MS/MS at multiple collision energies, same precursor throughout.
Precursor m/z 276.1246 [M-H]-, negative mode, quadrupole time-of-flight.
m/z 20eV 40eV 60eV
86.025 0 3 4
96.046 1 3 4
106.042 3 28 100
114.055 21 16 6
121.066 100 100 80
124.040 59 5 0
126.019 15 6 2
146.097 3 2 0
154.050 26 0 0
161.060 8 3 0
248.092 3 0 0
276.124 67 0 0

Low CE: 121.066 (C8H9O-) most intense. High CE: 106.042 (C7H6O-) most intense.
What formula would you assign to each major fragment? 154.050 C7H8NO3-, 126.019 C5H4NO3-, 124.040 C6H6NO2-, 121.066 C8H9O-, 114.055 C5H8NO2-, 106.042 C7H6O-. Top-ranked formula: C15H19NO4. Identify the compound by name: 1-[2-(2-ethylphenoxy)acetamido]cyclobutane-1-carboxylic acid. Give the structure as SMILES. CCc1ccccc1OCC(=O)NC1(C(=O)O)CCC1.
